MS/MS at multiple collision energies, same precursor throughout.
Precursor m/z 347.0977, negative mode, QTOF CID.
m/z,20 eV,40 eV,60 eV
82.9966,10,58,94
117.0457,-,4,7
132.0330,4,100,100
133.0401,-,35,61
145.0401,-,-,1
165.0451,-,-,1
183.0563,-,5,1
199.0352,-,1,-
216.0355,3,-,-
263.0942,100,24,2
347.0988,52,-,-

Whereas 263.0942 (C15H11N4O-) is the most intense fragment under gentle conditions, 132.0330 (C7H4N2O-) prevails under harsh ones.
1. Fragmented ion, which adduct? [M-H]-
2. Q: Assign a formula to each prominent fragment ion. 263.0942 C15H11N4O-, 133.0401 C7H5N2O-, 132.0330 C7H4N2O-, 82.9966 C4H3S-
3. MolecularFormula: C19H16N4OS
4. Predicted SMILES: O=C(Nc1ccccc1NCc1cn2ccccc2n1)c1cccs1
